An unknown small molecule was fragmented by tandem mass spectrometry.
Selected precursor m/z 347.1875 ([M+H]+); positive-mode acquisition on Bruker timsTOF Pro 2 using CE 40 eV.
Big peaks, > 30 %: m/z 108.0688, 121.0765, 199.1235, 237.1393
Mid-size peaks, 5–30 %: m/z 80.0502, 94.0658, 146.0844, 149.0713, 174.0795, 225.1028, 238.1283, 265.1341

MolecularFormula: C21H22N4O
2D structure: c1(CCc2ccnc(NC(=O)C3CC3c3cnn(C)c3)c2)ccccc1
